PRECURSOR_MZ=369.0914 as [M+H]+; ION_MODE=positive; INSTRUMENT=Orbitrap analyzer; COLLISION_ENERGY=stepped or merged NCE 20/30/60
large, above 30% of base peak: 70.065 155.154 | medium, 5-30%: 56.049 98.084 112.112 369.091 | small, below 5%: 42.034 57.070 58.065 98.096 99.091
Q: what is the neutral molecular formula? C15H21BrN4O2. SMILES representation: CC(C)CN1CCN(Cc2nnc(-c3ccc(Br)o3)o2)CC1.
